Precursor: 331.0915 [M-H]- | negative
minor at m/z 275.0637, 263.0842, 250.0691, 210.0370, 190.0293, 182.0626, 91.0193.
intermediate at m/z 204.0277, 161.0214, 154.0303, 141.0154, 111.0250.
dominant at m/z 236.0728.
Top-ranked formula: C14H15F3N2O4. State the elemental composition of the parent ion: C14H14F3N2O4-. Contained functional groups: amide; alcohol; benzene ring; piperidine; aryl fluoride. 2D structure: NC(=O)C1(O)CCN(C(=O)c2ccc(OC(F)F)cc2F)CC1. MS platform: Bruker timsTOF Pro 2. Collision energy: 40 eV. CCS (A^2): 178.4.
